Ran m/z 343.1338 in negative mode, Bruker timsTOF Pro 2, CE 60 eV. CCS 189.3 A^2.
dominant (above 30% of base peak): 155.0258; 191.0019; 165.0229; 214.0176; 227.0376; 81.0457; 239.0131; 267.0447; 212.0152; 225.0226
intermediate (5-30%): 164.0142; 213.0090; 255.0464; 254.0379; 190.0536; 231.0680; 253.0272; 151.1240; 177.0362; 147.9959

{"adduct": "[M-H]-", "formula": "C18H21ClN4O", "precursor_ion": "C18H20ClN4O-", "smiles": "CCC(CC)n1ncc(C(=O)Nc2ccc(Cl)cc2CC#N)c1C"}
